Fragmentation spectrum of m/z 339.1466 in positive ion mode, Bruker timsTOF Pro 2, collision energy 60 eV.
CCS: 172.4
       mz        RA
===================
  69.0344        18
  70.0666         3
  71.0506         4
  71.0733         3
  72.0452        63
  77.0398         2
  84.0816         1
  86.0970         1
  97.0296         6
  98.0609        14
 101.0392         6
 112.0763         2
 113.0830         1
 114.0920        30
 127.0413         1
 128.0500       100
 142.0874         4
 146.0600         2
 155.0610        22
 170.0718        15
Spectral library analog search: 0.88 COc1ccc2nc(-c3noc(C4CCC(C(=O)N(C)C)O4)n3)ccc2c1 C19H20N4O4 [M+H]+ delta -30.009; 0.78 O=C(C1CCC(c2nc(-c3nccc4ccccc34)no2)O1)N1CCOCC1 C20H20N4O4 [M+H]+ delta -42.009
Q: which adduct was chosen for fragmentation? [M+H]+
Identify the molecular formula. C18H18N4O3
Precursor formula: C18H19N4O3+
Indicative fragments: 77.0398 = phenyl
Output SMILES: CN(C)C(=O)C1CCC(c2nc(-c3nccc4ccccc34)no2)O1
What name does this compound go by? (2R,5S)-5-[3-(isoquinolin-1-yl)-1,2,4-oxadiazol-5-yl]-N,N-dimethyloxolane-2-carboxamide
